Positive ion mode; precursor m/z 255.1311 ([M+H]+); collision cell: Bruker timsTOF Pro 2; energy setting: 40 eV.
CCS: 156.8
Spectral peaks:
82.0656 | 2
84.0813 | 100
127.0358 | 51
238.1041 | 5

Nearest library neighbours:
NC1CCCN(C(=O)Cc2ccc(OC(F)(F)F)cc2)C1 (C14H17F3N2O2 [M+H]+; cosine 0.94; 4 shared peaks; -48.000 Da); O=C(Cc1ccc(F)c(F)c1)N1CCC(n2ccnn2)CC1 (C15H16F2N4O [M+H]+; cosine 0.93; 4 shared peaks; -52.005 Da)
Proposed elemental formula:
C13H16F2N2O
What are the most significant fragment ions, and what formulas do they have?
238.1041 C13H14F2NO+, 127.0358 C7H5F2+, 84.0813 C5H10N+
Anyone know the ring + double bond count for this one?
6
Functional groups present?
amide, secondary amine, benzene ring, piperidine, aryl fluoride
What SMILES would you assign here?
O=C(Cc1cc(F)ccc1F)NC1CCCNC1
